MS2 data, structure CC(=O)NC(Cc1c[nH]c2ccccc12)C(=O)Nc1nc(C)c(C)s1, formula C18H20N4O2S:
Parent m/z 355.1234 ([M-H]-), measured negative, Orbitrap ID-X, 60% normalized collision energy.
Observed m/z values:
- 41.0139 / 34
- 41.9979 / 34 <CNO->
- 70.0290 / 9 <C3H4NO->
- 98.0238 / 100 <C4H4NO2->
- 98.0352 / 15
- 112.0092 / 10 <C4H4N2S->
- 126.0248 / 6 <C5H6N2S->
- 127.0324 / 69 <C5H7N2S->
- 150.0659 / 65
